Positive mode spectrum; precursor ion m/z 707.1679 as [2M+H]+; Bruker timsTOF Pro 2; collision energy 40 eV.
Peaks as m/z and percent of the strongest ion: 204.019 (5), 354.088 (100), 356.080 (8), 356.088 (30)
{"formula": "C15H16ClF4NO2", "smiles": "O=C(COc1ccc(F)cc1Cl)NC1CCCCC1C(F)(F)F", "name": "2-(2-chloro-4-fluorophenoxy)-N-[2-(trifluoromethyl)cyclohexyl]acetamide"}
